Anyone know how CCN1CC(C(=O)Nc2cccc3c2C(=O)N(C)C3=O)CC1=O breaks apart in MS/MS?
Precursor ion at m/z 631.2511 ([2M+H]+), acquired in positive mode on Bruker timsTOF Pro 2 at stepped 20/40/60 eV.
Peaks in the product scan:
BEGIN PEAKS
316.1296  100 C16H18N3O4+
112.0758  22 C6H10NO+
140.0705  10 C7H10NO2+
84.0444  6 C4H6NO+
177.0656  5 C9H9N2O2+
259.0711  4 C13H11N2O4+
END PEAKS
Collision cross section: 231.1
